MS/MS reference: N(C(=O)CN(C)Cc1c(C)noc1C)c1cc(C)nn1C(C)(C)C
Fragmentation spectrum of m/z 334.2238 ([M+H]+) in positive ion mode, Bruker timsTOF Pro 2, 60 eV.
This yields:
+++ >30% | 110.072 [C5H8N3+]; 98.071 [C4H8N3+]; 68.050 [C4H6N+]
++ 5-30% | 110.060 [C6H8NO+]; 81.045 [C4H5N2+]
+ <5% | 108.056 [C5H6N3+]
